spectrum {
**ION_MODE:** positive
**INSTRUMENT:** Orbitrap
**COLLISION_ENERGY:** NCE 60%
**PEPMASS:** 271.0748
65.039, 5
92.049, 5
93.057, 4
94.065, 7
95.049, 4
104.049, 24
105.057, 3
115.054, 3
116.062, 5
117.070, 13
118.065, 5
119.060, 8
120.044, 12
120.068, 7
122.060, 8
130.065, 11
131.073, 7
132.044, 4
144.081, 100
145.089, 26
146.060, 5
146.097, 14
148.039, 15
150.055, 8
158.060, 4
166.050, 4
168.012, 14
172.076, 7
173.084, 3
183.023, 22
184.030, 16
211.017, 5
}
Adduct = [M+H]+
Neutral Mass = 270.0674
Precursor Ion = C11H15N2O4S+
Fragments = 184.030 C7H8N2O2S+, 183.023 C7H7N2O2S+, 168.012 C7H6NO2S+, 148.039 C8H6NO2+, 146.097 C10H12N+, 145.089 C10H11N+, 144.081 C10H10N+, 104.049 C7H6N+
Neutral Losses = C4H8O2 (C4H8O2) to 183.023
Formula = C11H14N2O4S
Rdbe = 6
Groups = carboxylic acid, aniline nitrogen, sulfonamide, benzene ring
Smiles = c1cc(S(N)(=O)=O)cc(C(=O)O)c1N(C)CC=C
